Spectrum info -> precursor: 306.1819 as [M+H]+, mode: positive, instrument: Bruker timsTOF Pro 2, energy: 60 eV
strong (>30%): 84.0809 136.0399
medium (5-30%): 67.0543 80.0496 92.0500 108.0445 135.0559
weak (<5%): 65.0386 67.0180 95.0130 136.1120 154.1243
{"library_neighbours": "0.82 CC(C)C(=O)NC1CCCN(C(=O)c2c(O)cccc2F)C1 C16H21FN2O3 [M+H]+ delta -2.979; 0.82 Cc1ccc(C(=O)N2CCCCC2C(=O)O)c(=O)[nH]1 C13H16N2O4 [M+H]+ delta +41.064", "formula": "C16H23N3O3", "precursor_ion": "C16H24N3O3+", "fragments": "136.0399 C7H6NO2+; 135.0559 C7H7N2O+; 92.0500 C6H6N+; 84.0809 C5H10N+; 80.0496 C5H6N+", "smiles": "Cc1cc(=O)c(C(=O)NC2CCCC2N2CCC(O)C2)c[nH]1"}
